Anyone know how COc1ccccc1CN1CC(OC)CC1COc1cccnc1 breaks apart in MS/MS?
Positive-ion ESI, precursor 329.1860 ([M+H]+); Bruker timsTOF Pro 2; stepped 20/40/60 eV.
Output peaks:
strong [above 30% of base peak]: 91.055 [C7H7+]	121.066 [C8H9O+]	216.103 [C13H14NO2+]	329.187 [C19H25N2O3+]. medium [5-30%]: 93.071 [C7H9+]. weak [below 5%]: 207.114 [C11H15N2O2+].
